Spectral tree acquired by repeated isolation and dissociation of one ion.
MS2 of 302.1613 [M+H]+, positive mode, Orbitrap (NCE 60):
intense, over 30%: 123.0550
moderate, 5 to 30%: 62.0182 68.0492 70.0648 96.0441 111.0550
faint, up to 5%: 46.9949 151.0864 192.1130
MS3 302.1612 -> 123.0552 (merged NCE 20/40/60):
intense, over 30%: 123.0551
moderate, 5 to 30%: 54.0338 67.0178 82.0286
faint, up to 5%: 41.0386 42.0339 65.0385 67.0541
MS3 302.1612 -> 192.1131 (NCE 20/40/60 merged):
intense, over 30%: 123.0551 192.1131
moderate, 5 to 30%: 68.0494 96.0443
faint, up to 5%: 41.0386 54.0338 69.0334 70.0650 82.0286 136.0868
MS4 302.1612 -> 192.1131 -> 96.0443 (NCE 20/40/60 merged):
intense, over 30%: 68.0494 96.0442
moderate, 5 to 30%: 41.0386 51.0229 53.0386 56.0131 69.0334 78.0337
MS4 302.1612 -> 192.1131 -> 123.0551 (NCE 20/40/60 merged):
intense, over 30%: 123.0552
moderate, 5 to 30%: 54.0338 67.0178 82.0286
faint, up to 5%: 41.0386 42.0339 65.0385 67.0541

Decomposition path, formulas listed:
C15H20N5O2+ -(C9H13N3O)-> C6H7N2O+
C15H20N5O2+ -(C5H6N2O)-> C10H14N3O+ -(C5H8N2)-> C5H6NO+
C15H20N5O2+ -(C5H6N2O)-> C10H14N3O+ -(C4H7N)-> C6H7N2O+
Q: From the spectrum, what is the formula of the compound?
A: C15H19N5O2
Q: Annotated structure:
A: Cc1ccc(OC2CCN(C(=O)c3c(C)n[nH]c3C)C2)nn1
